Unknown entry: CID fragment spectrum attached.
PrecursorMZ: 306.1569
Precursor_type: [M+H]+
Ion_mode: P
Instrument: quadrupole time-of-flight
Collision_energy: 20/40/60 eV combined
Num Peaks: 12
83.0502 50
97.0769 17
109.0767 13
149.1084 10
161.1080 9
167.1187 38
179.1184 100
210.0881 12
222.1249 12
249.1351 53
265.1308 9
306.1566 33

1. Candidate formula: C14H19N5O3
2. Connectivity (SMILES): CCn1cc(C2OCCC2CNC(=O)c2nonc2C)cn1
